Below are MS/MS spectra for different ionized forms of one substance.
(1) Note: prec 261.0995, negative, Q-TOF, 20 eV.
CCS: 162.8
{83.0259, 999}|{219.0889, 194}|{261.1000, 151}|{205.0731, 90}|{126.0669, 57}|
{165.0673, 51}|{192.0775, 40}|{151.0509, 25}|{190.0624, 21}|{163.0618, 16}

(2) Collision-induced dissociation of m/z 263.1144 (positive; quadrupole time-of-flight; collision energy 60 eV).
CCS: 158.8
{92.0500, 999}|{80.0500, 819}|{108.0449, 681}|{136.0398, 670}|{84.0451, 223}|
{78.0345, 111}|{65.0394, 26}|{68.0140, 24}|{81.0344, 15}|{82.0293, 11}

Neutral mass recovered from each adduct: 262.1068 from 261.0995 as [M-H]-, 262.1071 from 263.1144 as [M+H]+.
Formula: C12H14N4O3
Fragments: from the [M-H]- precursor, 219.0889 C10H11N4O2-; 205.0731 C9H9N4O2-; 165.0673 C8H9N2O2-; 126.0669 C5H8N3O-; 83.0259 C3H3N2O-
Smiles: Cc1nc(CN(C)C(=O)c2cncc(C)c2O)no1
